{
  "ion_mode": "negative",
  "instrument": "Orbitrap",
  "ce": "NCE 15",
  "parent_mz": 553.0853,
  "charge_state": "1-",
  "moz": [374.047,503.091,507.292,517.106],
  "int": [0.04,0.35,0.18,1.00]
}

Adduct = [M+Cl]-
Neutral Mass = 518.1157
Formula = C27H20ClFN4O4
Fragments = 517.106 C27H19ClFN4O4-; 503.091 C26H17ClFN4O4-
Smiles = COc1cc(Nc2ncc3c(n2)-c2ccc(Cl)cc2C(c2c(F)cccc2OC)=NC3)ccc1C(=O)O
Name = Alisertib
